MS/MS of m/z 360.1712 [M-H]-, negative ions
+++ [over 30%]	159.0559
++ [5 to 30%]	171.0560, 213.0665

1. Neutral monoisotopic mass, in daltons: 361.1790
2. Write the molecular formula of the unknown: C22H23N3O2
3. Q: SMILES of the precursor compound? CC1CN(C(=O)CCCc2nc3ccccc3c(=O)[nH]2)Cc2ccccc21
4. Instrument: Orbitrap ID-X
5. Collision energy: 45% (normalized)
